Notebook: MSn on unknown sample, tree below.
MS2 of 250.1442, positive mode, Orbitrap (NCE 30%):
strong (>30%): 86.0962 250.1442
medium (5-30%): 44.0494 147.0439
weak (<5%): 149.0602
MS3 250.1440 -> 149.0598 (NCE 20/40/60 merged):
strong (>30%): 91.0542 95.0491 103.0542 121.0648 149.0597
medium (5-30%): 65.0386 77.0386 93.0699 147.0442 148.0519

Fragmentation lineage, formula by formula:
C14H20NO3+ -(C5H11NO)-> C9H9O2+
Question: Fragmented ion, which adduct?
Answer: [M+H]+
Question: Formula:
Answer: C14H19NO3
Question: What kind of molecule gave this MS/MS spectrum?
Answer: Organoheterocyclic compounds > Benzopyrans > 1-benzopyrans
Question: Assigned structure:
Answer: CCCN1CCOC2c3cc(O)ccc3OCC21
